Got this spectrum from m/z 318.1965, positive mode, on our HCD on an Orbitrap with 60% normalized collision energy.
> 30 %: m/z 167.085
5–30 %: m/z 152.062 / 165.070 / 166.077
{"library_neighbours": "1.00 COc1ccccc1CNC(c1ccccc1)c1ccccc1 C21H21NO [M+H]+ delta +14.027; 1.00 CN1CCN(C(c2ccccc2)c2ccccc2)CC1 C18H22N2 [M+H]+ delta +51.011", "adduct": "[M+H]+", "formula": "C21H23N3", "smiles": "Cc1cnn(CC2CN(C(c3ccccc3)c3ccccc3)C2)c1", "name": "1-{[1-(diphenylmethyl)azetidin-3-yl]methyl}-4-methyl-1H-pyrazole"}
